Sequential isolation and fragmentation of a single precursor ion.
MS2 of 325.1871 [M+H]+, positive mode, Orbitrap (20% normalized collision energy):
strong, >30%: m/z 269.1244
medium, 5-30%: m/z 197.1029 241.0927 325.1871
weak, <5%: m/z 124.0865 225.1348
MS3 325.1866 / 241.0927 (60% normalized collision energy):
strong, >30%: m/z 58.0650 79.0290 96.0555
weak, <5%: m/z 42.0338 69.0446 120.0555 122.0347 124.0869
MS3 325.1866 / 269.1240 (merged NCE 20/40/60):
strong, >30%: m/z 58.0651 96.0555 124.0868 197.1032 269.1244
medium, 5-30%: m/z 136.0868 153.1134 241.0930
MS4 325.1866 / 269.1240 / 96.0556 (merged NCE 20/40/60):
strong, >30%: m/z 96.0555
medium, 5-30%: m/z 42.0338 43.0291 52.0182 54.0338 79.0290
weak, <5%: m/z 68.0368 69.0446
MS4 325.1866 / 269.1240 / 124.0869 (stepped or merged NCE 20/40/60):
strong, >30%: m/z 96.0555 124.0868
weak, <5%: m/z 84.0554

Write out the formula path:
C15H25N4O4+, minus C6H12 gives C9H13N4O4+
C15H25N4O4+, minus C4H8 gives C11H17N4O4+, minus C7H11NO4 gives C4H6N3+
C15H25N4O4+, minus C4H8 gives C11H17N4O4+, minus C5H7NO4 gives C6H10N3+
- From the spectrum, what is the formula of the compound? C15H24N4O4
- In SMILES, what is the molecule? CCOC(=O)n1nc(N)c2c1C(C)(C)N(C(=O)OC(C)(C)C)C2
